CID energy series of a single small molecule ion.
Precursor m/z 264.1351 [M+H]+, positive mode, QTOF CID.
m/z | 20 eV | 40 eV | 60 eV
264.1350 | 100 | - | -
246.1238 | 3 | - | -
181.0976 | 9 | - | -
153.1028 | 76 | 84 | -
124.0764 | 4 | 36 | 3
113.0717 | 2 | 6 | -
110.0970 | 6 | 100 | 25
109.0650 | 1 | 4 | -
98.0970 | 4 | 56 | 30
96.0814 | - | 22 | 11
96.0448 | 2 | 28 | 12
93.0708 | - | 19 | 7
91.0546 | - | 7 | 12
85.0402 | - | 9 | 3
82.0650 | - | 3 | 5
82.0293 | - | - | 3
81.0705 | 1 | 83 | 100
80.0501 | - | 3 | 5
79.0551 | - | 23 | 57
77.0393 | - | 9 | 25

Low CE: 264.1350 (C13H18N3O3+) most intense. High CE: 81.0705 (C6H9+) most intense.
1. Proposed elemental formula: C13H17N3O3
2. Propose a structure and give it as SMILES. Cc1cc(CN2C(=O)NC3(CCCCC3)C2=O)no1
